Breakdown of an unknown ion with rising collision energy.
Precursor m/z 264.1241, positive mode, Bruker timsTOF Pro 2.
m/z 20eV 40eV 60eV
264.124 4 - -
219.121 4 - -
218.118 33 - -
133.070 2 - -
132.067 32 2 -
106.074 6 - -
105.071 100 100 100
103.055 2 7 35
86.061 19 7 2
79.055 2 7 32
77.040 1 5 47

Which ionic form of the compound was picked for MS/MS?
[M+H]+
What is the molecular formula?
C14H17NO4
Structural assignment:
CC(C(=O)NC1CCOC1C(=O)O)c1ccccc1
